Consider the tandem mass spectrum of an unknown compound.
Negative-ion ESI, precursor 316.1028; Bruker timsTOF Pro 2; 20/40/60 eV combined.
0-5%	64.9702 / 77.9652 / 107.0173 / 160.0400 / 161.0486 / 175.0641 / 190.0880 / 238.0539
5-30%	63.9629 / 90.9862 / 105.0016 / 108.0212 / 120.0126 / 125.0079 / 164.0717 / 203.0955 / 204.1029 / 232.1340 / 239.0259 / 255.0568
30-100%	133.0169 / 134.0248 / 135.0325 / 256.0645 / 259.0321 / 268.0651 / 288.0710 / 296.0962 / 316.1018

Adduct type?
[M-H]-
Elemental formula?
C14H20FNO4S
SMILES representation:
CCOc1ccc2c(c1)C(NS(=O)(=O)CCCF)CCO2
Compound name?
N-(6-ethoxy-3,4-dihydro-2H-1-benzopyran-4-yl)-3-fluoropropane-1-sulfonamide
